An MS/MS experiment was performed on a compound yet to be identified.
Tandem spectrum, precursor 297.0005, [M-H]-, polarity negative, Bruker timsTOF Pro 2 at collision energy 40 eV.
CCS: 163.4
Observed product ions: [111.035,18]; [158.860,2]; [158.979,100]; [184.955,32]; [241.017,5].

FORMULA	C13H9Cl2FN2O
NAME	2-(2,5-dichlorophenyl)-N-(3-fluoropyridin-4-yl)acetamide
SMILES	O=C(Cc1cc(Cl)ccc1Cl)Nc1ccncc1F
